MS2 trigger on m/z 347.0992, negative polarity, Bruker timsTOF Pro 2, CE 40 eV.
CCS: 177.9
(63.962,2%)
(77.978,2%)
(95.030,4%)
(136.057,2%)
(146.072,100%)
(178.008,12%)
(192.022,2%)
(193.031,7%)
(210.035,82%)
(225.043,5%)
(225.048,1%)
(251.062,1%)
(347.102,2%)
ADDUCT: [M-H]-
NEUTRAL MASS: 348.1056
CANDIDATE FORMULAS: C10H23Cl2FN6S (-0.4 ppm), C16H17FN4O2S (+2.4 ppm), C17H26Cl2OS (-4.8 ppm), C10H22ClFN4O4S (+8.7 ppm); 98 CHNOPSFCl formulas within 10 ppm
FORMULA: C16H17FN4O2S
FRAGMENTS: 178.008 C7H4N3OS-; 146.072 C8H8N3-; 95.030 C6H4F-
GROUPS: sulfonamide, benzene ring, pyridine, pyrazole, aryl fluoride
SMILES: Cc1nn(C)c2ncc(S(=O)(=O)NC(C)c3ccc(F)cc3)cc12
NAME: N-[1-(4-fluorophenyl)ethyl]-1,3-dimethyl-1H-pyrazolo[3,4-b]pyridine-5-sulfonamide
